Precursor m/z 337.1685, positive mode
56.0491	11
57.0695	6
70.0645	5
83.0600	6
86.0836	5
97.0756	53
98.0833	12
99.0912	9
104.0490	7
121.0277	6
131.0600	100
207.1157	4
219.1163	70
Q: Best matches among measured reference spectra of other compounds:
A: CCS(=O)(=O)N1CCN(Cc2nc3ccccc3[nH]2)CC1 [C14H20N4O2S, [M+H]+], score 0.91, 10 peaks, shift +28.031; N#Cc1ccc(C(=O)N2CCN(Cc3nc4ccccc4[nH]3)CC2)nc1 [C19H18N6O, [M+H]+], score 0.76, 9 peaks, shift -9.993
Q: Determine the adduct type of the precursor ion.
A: [M+H]+
Q: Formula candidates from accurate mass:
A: C13H22F2N4O4 (+0.9 ppm), C16H24N4O2S (-2.3 ppm), C17H25N2O3P (+2.8 ppm), C9H24N10S2 (-4.3 ppm); 21 CHNOPSFCl formulas within 5 ppm
Q: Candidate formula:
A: C16H24N4O2S
Q: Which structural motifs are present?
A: tertiary amine; sulfonamide; benzene ring; piperazine; imidazole
Q: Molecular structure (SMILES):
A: CCCCS(=O)(=O)N1CCN(Cc2nc3ccccc3[nH]2)CC1
Q: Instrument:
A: Orbitrap ID-X
Q: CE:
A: 60% (normalized)
